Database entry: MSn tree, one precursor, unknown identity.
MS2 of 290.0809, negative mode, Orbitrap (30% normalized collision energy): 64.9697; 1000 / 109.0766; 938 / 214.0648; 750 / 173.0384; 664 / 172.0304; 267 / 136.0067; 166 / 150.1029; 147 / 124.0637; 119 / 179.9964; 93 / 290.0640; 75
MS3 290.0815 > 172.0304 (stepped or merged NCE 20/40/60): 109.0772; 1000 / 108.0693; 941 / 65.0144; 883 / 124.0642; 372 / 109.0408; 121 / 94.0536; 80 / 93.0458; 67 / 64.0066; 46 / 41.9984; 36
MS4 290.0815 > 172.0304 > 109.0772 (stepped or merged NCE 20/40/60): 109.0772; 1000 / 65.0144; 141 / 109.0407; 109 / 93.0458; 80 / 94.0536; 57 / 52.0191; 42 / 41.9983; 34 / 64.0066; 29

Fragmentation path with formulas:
C10H16N3O5S- -(C4H8NO3)-> C6H8N2O2S-
{"adduct": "[M-H]-", "formula": "C10H17N3O5S", "smiles": "COCC(NS(=O)(=O)c1cnc(C(C)C)[nH]1)C(=O)O"}
